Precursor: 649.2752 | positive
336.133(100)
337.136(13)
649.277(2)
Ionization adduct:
[2M+Na]+
Neutral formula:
C17H19N3O3
Report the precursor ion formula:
C34H38N6NaO6+
Give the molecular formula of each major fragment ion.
336.133 C17H19N3NaO3+
Unsaturation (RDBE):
10
Instrument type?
Bruker timsTOF Pro 2
CE:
20 eV
CCS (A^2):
257.1
